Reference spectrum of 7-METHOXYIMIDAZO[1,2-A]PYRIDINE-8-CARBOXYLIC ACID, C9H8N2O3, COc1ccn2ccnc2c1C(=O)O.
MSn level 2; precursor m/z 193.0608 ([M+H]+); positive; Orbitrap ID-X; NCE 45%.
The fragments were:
78.034 6
90.034 4
95.060 4
96.044 11
117.045 13 C7H5N2+
119.060 23 C7H7N2+
131.060 3 C8H7N2+
132.032 7 C7H4N2O+
134.047 100 C7H6N2O+
135.055 7 C7H7N2O+
147.055 32 C8H7N2O+
149.035 8 C7H5N2O2+
150.042 8 C7H6N2O2+
160.027 23 C8H4N2O2+
175.050 17 C9H7N2O2+
193.061 90 C9H9N2O3+
